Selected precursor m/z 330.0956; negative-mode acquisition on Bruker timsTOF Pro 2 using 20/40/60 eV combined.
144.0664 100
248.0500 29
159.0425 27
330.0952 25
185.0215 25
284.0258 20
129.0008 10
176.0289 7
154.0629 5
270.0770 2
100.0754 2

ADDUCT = [M-H]-
CANDIDATE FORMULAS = C15H16F3NO4 (-0.8 ppm), C13H18FN3O4S (+8.1 ppm), C9H19ClFN5O5 (-9.1 ppm); 63 CHNOPSFCl formulas within 10 ppm
FORMULA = C15H16F3NO4
GROUPS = carboxylic acid; amide; benzene ring; morpholine; trifluoromethyl
SMILES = O=C(O)CC1CN(C(=O)Cc2ccccc2C(F)(F)F)CCO1
NAME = 2-(4-{2-[2-(trifluoromethyl)phenyl]acetyl}morpholin-2-yl)acetic acid
